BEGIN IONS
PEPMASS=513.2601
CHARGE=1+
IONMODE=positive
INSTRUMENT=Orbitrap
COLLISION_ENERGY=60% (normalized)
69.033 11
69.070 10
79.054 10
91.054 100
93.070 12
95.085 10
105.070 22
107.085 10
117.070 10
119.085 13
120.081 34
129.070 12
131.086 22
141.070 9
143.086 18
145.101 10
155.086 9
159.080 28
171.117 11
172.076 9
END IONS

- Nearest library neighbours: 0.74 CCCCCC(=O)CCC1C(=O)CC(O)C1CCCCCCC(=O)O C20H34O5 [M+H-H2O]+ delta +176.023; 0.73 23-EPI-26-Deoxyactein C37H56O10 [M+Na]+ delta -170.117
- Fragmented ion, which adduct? [M+NH4]+
- Monoisotopic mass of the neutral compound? 495.2257
- Based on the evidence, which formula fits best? C28H33NO7
- Composition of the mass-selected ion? C28H37N2O7+
- The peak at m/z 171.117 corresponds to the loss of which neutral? C15H22N2O7
- What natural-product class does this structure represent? Alkaloids > Pseudoalkaloids
- What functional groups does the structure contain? lactam; ketone; alcohol; benzene ring; epoxide
- Inferred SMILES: CC1CC=CC2C3OC3(C)C(C)C3C(Cc4ccccc4)NC(=O)C23OC(=O)OC=CC(C)(O)C1=O
